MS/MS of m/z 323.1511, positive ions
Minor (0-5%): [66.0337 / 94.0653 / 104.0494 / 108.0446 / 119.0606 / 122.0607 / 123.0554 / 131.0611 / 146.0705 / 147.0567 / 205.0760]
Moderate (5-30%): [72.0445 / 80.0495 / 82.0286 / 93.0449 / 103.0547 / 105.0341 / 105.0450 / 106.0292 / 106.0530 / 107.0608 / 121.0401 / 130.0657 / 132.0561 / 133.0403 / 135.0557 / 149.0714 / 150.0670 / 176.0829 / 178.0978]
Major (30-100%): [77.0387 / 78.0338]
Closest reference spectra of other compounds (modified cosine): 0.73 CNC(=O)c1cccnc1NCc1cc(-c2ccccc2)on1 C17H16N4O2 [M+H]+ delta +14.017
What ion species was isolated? [M+H]+
Monoisotopic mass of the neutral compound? 322.1430
Candidate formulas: C18H18N4O2 (+2.6 ppm), C10H23ClN8S (-5.2 ppm), C13H19ClN8 (+5.3 ppm), C15H28ClO3P (-8.2 ppm), C11H23N4O5P (+10.0 ppm); 39 CHNOPSFCl formulas within 10 ppm
Determine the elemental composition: C18H18N4O2
Deduce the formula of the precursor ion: C18H19N4O2+
What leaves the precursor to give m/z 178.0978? C9H7NO
Substructure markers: 77.0387 = phenyl
Canonical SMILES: CCNC(=O)c1ccc(NCc2cc(-c3ccccc3)on2)nc1
Which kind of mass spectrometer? Bruker timsTOF Pro 2
CE: 60 eV
Collision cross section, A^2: 185.8
